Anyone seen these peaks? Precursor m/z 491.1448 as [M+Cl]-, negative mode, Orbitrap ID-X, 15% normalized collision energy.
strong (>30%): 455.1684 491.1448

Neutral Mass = 456.1773
Candidate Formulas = C16H31Cl2FN8S (+0.1 ppm), C24H28F4O2S (+1.7 ppm), C24H23F3N4O2 (-4.2 ppm), C16H25ClF4N8O (-4.8 ppm); 121 CHNOPSFCl formulas within 5 ppm
Formula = C24H23F3N4O2
Rdbe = 14
Smiles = O=C(Nc1cccnc1)N1CCC(Cc2cccc(Oc3ccc(C(F)(F)F)cn3)c2)CC1
Name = 1-Piperidinecarboxamide, N-3-pyridinyl-4-[3-[5-(trifluoromethyl)-2-pyridinyl]oxy]phenyl]methyl]-
